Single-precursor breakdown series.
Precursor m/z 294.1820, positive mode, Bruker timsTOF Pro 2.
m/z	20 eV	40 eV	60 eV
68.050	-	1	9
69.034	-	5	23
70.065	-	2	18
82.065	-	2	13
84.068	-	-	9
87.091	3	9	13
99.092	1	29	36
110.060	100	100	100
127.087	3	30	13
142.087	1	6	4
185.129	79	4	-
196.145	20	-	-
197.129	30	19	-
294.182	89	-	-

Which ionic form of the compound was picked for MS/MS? [M+H]+. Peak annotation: 197.129 C10H17N2O2+; 196.145 C10H18N3O+; 185.129 C9H17N2O2+; 127.087 C6H11N2O+; 110.060 C6H8NO+; 99.092 C5H11N2+; 87.091 C4H11N2+; 82.065 C5H8N+. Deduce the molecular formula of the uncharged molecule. C15H23N3O3. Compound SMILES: c1(C)oc(CN2CCN(C(=O)C3CCOC3)CC2)nc1C.
